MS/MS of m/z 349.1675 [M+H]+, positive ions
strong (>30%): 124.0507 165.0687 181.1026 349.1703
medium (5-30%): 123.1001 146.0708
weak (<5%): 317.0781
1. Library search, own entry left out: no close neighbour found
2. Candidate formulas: C17H24N4O2S (-5.1 ppm), C13H17FN10O (+9.0 ppm), C15H28F4S2 (+9.7 ppm); 59 CHNOPSFCl formulas within 10 ppm
3. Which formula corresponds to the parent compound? C17H24N4O2S
4. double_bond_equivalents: 8
5. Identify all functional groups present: nitrile, sulfonamide, benzene ring, indole
6. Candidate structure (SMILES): Cc1ccc2c(CCNS(=O)(=O)N(C)C(C)CC#N)cn(C)c2c1
7. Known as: (1-cyanopropan-2-yl)({[2-(1,6-dimethyl-1H-indol-3-yl)ethyl]sulfamoyl})methylamine
8. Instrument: Bruker timsTOF Pro 2
9. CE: stepped 20/60 eV
10. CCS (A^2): 186.6
